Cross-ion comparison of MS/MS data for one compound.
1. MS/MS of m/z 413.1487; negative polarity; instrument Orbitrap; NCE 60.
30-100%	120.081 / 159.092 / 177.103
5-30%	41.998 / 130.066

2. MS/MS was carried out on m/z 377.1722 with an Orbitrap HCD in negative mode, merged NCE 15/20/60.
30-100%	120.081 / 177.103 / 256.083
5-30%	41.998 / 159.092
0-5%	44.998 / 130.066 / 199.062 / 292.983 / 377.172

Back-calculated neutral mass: 378.1793 from 413.1487 as [M+Cl]-, 378.1795 from 377.1722 as [M-H]-.
FORMULA: C20H22N6O2
FRAGMENTS: from the [M+Cl]- precursor, 177.103 C10H13N2O-; 159.092 C10H11N2-; 130.066 C9H8N-; 120.081 C8H10N-; 41.998 CNO-
SMILES: Cc1cccc(C)c1NC(=O)CNC(=O)NCc1ccnc(-n2ccnc2)c1
